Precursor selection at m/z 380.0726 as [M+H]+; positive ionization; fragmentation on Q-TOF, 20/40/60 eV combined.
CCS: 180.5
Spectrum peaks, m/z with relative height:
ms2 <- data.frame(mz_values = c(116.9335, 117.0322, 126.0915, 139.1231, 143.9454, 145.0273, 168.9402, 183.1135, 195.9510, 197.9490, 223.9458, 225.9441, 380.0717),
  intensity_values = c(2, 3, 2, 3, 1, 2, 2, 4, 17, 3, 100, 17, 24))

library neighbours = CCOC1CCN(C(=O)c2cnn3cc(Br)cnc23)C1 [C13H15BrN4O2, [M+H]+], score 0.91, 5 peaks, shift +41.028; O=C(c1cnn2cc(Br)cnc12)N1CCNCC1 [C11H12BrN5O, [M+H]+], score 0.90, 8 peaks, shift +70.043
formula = C15H18BrN5O2
fragments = 223.9458 C7H3BrN3O+, 195.9510 C6H3BrN3+, 183.1135 C9H15N2O2+
rdbe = 9
groups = amide; piperidine; pyrazole; pyrimidine; aryl bromide
smiles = CNC(=O)CC1CCN(C(=O)c2cnn3cc(Br)cnc23)CC1
